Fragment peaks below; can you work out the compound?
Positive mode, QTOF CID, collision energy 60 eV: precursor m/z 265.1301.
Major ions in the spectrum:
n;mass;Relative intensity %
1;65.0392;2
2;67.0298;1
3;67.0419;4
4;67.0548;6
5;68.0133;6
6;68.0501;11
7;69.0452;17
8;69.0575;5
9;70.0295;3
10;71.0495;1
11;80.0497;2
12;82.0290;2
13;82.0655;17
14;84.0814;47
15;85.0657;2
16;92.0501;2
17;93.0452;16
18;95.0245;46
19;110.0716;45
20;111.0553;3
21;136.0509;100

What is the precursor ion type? [M+H]+. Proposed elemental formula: C12H16N4O3. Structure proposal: Cc1nccc(NC(=O)N2CCC(C)(C(=O)O)C2)n1.
